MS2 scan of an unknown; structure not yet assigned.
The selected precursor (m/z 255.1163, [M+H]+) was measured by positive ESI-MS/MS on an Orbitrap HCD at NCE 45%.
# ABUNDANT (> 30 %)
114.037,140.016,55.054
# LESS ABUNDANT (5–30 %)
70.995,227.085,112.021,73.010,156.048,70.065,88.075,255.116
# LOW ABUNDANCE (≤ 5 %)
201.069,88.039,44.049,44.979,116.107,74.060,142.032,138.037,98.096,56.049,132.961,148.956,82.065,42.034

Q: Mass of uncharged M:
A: 254.1089
Q: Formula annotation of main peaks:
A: 140.016 C6H6NOS+, 114.037 C5H8NS+, 55.054 C4H7+
Q: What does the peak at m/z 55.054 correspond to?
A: C4H7+
Q: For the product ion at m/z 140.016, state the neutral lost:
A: C6H13NO
Q: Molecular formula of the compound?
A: C12H18N2O2S
Q: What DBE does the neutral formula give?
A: 5
Q: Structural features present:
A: amide, alcohol, thiazole
Q: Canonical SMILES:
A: Cc1nc(C)c(C(=O)N(CCO)C2CCC2)s1
